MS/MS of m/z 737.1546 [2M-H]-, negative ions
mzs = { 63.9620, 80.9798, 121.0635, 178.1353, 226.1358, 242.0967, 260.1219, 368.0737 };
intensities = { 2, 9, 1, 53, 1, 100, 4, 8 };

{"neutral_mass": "369.0817", "formula": "C15H19N3O4S2", "fragments": "242.0967 C10H16N3O2S-; 178.1353 C10H16N3-; 80.9798 C4HS-", "smiles": "CC(C)Cn1ncc(NS(=O)(=O)c2cc(C(=O)O)cs2)c1C1CC1", "instrument": "Bruker timsTOF Pro 2", "collision_energy": "60 eV", "ccs": "263.9"}
